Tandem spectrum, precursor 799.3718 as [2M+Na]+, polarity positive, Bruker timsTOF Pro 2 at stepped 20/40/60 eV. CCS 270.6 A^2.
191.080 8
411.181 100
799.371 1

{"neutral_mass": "388.1911", "formula": "C20H25FN4O3", "rdbe": "10"}
